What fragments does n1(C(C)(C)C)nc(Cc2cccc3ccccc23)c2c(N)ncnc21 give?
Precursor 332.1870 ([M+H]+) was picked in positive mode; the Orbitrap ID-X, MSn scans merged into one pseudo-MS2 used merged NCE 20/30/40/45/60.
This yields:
57.045 4.4
66.034 4.9
93.045 7.1
120.056 7.1
121.051 2.0
141.070 2.8 [C11H9+]
148.062 100.0 [C6H6N5+]
276.125 38.6 [C16H14N5+]
332.187 31.3 [C20H22N5+]
